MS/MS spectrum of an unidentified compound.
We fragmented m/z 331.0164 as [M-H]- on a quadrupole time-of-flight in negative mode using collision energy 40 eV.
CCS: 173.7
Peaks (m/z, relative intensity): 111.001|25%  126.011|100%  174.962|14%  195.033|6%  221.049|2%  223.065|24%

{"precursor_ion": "C12H12ClN2O5S-", "formula": "C12H13ClN2O5S", "groups": "carboxylic acid; amide; sulfonamide; benzene ring; pyrrolidine; aryl chloride", "smiles": "NC(=O)C1CCCN1S(=O)(=O)c1ccc(C(=O)O)c(Cl)c1"}
